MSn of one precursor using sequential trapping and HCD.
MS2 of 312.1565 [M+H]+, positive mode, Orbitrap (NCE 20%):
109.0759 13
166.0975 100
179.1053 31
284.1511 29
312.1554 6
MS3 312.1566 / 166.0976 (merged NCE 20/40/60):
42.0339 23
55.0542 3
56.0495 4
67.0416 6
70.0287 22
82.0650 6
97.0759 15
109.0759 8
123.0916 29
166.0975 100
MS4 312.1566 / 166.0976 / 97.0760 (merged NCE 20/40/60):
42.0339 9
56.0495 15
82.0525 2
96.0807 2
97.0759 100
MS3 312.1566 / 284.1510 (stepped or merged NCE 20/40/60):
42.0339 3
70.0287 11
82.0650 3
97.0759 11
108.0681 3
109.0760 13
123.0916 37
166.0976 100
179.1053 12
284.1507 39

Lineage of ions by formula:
C15H18N7O+, minus C7H6N4 gives C8H12N3O+, minus C3H3NO gives C5H9N2+
C15H18N7O+, minus N2 gives C15H18N5O+
Question: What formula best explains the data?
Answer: C15H17N7O
Question: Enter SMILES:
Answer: Cc1cc(C)n(CCNC(=O)c2nnn(-c3ccccc3)n2)n1
